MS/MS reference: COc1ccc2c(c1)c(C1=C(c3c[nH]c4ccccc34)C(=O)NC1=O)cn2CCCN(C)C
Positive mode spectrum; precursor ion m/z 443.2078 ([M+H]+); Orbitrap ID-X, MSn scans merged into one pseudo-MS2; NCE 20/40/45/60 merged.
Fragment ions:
strong (>30%): 58.0651 [C3H8N+] 86.0963 [C5H12N+] 95.0491 130.0650 [C9H8N+] 136.0756 154.0650 [C11H8N+] 182.0601 443.2077 [C26H27N4O3+]
medium (5-30%): 103.0541 145.0647 [C10H9O+] 225.0660 [C13H9N2O2+] 372.1343 [C22H18N3O3+]
